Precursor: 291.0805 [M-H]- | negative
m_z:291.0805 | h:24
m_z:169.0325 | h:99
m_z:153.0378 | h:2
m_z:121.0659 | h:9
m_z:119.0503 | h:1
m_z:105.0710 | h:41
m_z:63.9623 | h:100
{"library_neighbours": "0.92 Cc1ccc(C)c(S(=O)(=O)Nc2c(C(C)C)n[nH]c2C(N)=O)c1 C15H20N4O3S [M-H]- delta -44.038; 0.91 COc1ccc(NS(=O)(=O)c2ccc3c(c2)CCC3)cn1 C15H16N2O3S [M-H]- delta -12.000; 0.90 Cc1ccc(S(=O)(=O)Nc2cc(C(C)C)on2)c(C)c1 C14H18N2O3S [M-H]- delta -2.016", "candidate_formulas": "C14H16N2O3S (-1.3 ppm), C8H17N6O2PS (+2.2 ppm), C11H14F2N2O5 (+2.4 ppm); 26 CHNOPSFCl formulas within 5 ppm", "formula": "C14H16N2O3S", "smiles": "Cc1ccc(S(=O)(=O)Nc2nocc2C2CC2)cc1C", "instrument": "Orbitrap ID-X, MSn scans merged into one pseudo-MS2", "collision_energy": "NCE 20/30/40/60 merged"}
